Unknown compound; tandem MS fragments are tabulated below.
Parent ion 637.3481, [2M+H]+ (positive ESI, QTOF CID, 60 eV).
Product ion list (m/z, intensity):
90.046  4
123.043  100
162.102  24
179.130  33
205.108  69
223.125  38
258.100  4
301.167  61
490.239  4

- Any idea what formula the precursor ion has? C32H45N8O6+
- Base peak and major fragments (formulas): 301.167 C16H21N4O2+, 205.108 C10H13N4O+, 179.130 C9H15N4+, 162.102 C9H12N3+, 123.043 C7H7O2+
- Peak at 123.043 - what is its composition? C7H7O2+
- Formula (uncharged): C16H22N4O3
- RDB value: 8
- Candidate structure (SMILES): Cc1cc(C)c(C(=O)NCC2CC(c3nncn3C)CC2O)o1
